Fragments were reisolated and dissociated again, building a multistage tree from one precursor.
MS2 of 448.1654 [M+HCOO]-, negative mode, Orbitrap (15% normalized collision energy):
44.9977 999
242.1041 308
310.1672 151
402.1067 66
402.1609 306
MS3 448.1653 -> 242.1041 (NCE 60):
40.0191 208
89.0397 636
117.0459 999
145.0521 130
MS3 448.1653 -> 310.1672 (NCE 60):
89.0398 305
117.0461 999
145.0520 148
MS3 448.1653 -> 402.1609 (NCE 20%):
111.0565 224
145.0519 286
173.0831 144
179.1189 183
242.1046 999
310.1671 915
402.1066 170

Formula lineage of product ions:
C20H26N5O5S- -(C8H14O4S)-> C12H12N5O-
C20H26N5O5S- -(C3H6O4S)-> C17H20N5O-
C20H26N5O5S- -(CH2O2)-> C19H24N5O3S-
{"formula": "C19H25N5O3S", "smiles": "CC(C(=O)N1CCS(=O)(=O)C2(CCCCC2)C1)n1nnc(-c2ccccc2)n1"}
